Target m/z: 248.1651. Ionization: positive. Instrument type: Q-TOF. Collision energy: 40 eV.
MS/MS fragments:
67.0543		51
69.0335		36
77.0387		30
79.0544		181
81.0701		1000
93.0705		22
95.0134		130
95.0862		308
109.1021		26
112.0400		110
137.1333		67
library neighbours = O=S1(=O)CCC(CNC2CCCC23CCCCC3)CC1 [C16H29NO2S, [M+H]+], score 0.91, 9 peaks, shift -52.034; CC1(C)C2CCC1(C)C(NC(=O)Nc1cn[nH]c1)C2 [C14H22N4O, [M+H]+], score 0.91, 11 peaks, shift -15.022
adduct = [M+H]+
neutral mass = 247.1572
candidate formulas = C12H22FNO3 (-2.2 ppm), C15H21NO2 (+2.4 ppm), C10H22ClN5 (+5.9 ppm); 5 CHNOPSFCl formulas within 10 ppm
formula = C15H21NO2
precursor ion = C15H22NO2+
name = N-{1,7,7-trimethylbicyclo[2.2.1]heptan-2-yl}furan-3-carboxamide
smiles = CC1(C)C2CCC1(C)C(NC(=O)c1ccoc1)C2
